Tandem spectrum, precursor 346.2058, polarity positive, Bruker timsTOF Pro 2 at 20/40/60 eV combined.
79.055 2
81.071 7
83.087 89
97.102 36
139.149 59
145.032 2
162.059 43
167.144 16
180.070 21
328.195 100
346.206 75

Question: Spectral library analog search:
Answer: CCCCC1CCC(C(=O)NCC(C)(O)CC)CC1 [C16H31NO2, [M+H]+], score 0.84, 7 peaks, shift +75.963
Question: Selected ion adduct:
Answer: [M+H]+
Question: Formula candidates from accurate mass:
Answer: C17H29ClFN3O (+0.6 ppm), C17H31NO4S (+3.3 ppm), C21H23N5 (+9.2 ppm); 25 CHNOPSFCl formulas within 10 ppm
Question: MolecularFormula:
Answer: C17H31NO4S
Question: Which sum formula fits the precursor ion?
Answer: C17H32NO4S+
Question: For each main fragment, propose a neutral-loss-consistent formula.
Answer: 328.195 C17H30NO3S+; 162.059 C6H12NO2S+; 139.149 C10H19+; 97.102 C7H13+; 83.087 C6H11+
Question: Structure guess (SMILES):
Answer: CCCCC1CCC(C(=O)NCC2(O)CCS(=O)(=O)CC2)CC1
